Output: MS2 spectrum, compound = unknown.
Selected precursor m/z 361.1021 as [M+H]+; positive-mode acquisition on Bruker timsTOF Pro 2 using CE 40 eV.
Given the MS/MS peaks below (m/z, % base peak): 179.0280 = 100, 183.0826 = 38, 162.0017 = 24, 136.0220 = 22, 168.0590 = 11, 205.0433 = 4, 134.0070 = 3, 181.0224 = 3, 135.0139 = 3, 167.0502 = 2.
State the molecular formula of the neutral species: C18H17FN2O3S
Deduced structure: COc1cc(F)c(C(C)NC(=O)c2ccc3ncsc3c2)cc1OC
